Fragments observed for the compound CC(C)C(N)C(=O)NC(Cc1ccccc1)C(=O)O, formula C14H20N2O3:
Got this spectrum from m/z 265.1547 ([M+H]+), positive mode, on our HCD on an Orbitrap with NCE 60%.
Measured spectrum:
55.0541/53, 57.0571/4, 72.0805/100
103.0540/4, 120.0806/23
